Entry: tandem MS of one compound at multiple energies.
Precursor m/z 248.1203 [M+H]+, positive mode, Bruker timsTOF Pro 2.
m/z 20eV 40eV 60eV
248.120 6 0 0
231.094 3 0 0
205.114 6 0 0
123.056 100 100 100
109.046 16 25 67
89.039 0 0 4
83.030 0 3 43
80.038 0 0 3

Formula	C13H14FN3O
Smiles	Cc1cc(C(=O)NCc2cccc(F)c2)nn1C
